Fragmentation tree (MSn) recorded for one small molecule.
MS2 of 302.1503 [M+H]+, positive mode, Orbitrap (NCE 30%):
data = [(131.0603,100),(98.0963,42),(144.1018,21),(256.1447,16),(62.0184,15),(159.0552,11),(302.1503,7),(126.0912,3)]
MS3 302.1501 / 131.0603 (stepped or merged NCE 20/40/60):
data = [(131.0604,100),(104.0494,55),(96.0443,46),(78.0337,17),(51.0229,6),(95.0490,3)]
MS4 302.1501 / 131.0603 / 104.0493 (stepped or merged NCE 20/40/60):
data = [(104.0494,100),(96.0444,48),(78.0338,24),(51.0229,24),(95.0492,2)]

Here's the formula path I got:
C16H20N3O3+, minus C8H13NO3 gives C8H7N2+, minus CHN gives C7H6N+
Determine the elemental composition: C16H19N3O3. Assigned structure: c12ccccn1ncc2CC(=O)N1CCCC(C)(C(=O)O)C1.
